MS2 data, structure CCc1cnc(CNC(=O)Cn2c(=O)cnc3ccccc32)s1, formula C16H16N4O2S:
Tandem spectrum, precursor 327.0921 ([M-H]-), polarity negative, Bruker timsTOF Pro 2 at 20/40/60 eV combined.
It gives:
m/z (Th): 102.0353, 117.0457, 129.0454, 130.0536, 131.0613, 145.0409, 159.0562, 327.0933
rel. int.: 0.05, 0.07, 0.08, 0.03, 0.38, 0.34, 1.00, 0.12
ann: -, C7H5N2-, -, C8H6N2-, C8H7N2-, C8H5N2O-, C9H7N2O-, C16H15N4O2S-
Ion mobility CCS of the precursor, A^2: 175.6
